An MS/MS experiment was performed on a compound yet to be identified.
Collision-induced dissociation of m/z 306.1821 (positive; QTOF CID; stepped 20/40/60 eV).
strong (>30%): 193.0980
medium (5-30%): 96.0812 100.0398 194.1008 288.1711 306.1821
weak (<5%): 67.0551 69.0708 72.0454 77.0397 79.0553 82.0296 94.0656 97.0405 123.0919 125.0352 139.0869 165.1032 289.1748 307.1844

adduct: [M+H]+
formula: C16H23N3O3
rdbe: 7
groups: amide; alcohol; pyrrolidine
smiles: O=C(CCc1nnc(C2CCCC2)o1)N1CC(O)C2(CC2)C1
